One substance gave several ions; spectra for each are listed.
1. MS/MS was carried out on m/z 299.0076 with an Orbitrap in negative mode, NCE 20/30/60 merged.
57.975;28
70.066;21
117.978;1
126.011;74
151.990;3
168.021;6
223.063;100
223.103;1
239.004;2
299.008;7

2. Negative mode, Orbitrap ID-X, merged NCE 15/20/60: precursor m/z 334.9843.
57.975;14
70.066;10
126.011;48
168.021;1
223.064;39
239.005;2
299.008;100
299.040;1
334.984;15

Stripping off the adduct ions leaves 300.0149 from 299.0076 as [M-H]-; 300.0149 from 334.9843 as [M+Cl]-.
{"formula": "C12H13ClN2OS2", "fragments": "from the [M+Cl]- precursor, 299.008 C12H12ClN2OS2-, 126.011 C6H5ClN-, 57.975 CNS-", "smiles": "O=C(CCSC1=NCCS1)Nc1ccc(Cl)cc1"}
